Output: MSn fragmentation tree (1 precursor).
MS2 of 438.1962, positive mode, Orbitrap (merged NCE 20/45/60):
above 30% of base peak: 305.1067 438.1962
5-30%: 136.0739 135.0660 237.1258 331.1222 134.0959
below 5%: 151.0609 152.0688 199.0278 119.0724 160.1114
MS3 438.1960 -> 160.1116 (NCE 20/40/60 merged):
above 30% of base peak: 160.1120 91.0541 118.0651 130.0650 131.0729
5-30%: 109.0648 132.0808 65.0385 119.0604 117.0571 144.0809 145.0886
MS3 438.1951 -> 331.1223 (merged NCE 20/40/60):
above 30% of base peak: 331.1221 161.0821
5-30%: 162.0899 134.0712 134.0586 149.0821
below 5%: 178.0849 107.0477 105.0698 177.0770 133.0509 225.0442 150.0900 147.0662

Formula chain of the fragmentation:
C23H28N5O2S+ -(C12H14N4O2S)-> C11H14N+
C23H28N5O2S+ -(C7H9N)-> C16H19N4O2S+
{"adduct": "[M+H]+", "formula": "C23H27N5O2S", "smiles": "Cc1cccc(N2CCN(c3ncc(S(=O)(=O)c4ccc(C)c(C)c4)c(N)n3)CC2)c1"}
